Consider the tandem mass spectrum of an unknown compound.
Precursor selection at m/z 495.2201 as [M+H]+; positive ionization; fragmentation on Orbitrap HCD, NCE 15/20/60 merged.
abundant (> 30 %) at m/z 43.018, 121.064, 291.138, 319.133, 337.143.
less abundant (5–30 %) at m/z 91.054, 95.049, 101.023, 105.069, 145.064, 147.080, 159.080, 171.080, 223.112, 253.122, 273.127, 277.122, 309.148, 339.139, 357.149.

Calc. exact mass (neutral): 494.2116. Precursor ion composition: C26H33F2O7+. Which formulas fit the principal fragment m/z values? 253.122 C17H17O2+; 121.064 C8H9O+; 43.018 C2H3O+. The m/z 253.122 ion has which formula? C17H17O2+. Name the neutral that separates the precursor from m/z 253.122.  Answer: C9H16F2O5. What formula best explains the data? C26H32F2O7. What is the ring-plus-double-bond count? 10. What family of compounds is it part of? Pregnane steroids. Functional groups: ester, ketone, alcohol, steroid-type tetracycle. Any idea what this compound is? fluocinonide. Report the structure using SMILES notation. CC(=O)OCC(=O)C12OC(C)(C)OC1CC1C3CC(F)C4=CC(=O)C=CC4(C)C3(F)C(O)CC12C.
